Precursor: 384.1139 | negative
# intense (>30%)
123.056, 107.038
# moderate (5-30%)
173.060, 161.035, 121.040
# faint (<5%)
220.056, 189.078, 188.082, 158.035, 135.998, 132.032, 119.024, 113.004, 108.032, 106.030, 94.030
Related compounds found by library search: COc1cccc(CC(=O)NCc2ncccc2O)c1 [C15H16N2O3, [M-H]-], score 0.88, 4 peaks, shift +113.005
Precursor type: [M-H]-
Which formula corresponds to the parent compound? C18H19N5O3S
Fragmentation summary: 123.056 C6H7N2O-, 121.040 C6H5N2O-, 94.030 C5H4NO-
functional_groups: amide; methoxy; thioether; benzene ring; pyridine
Structure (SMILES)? COc1ccc(-n2c(C)nnc2SCC(=O)NCc2ncccc2O)cc1
Compound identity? N-[(3-hydroxypyridin-2-yl)methyl]-2-{[4-(4-methoxyphenyl)-5-methyl-4H-1,2,4-triazol-3-yl]sulfanyl}acetamide
Instrument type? Bruker timsTOF Pro 2
Collision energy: 60 eV
Collision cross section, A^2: 185.2
